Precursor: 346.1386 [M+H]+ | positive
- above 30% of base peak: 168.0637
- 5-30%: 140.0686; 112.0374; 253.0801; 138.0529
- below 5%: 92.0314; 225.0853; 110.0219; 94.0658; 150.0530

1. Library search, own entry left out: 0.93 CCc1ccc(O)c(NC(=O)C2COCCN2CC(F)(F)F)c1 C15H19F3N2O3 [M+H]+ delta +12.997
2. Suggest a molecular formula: C15H18F3N3O3
3. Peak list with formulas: 253.0801 C9H12F3N2O3+; 168.0637 C6H9F3NO+; 140.0686 C5H9F3N+; 138.0529 C5H7F3N+; 112.0374 C3H5F3N+
4. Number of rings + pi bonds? 7
5. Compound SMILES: O=C(CNC(=O)C1COCCN1CC(F)(F)F)Nc1ccccc1
6. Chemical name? N-phenyl-2-{[4-(2,2,2-trifluoroethyl)morpholin-3-yl]formamido}acetamide
7. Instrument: Bruker timsTOF Pro 2
8. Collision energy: 20/40/60 eV combined
9. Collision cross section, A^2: 176.1
